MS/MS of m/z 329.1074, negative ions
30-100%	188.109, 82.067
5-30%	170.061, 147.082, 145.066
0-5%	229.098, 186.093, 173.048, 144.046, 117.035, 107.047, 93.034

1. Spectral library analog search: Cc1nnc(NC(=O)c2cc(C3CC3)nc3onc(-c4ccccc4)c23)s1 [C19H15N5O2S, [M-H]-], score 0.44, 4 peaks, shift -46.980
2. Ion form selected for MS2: [M-H]-
3. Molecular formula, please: C16H18N4O2S
4. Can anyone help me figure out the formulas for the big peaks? 188.109 C12H14NO-; 170.061 C11H8NO-; 82.067 C5H8N-
5. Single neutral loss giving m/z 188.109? C4H3N3OS
6. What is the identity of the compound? 3-[1-(1-benzofuran-2-yl)ethyl]-3-ethyl-1-(5-methyl-1,3,4-thiadiazol-2-yl)urea
7. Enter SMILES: CCN(C(=O)Nc1nnc(C)s1)C(C)c1cc2ccccc2o1
8. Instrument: Bruker timsTOF Pro 2
9. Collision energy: 40 eV
10. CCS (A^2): 186.7
